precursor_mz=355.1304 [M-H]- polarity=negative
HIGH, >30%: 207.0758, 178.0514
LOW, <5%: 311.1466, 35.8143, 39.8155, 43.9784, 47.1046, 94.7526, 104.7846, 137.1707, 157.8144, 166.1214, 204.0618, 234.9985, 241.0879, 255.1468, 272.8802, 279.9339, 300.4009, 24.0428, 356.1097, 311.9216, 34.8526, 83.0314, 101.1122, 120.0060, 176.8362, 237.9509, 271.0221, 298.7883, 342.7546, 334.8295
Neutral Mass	356.1372
Candidate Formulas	C19H20N2O5 (+1.3 ppm), C15H24F3O4P (+3.5 ppm), C14H26F2N2O2S2 (-7.6 ppm); 83 CHNOPSFCl formulas within 10 ppm
Formula	C19H20N2O5
Fragments	207.0758 C10H11N2O3-, 178.0514 C9H8NO3-
Rdbe	11
Smiles	Cc1ccc(CN2CC(C(=O)NCc3ccc(C(=O)O)o3)CC2=O)cc1
Instrument	Bruker timsTOF Pro 2
Collision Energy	20 eV
Ccs	191.6
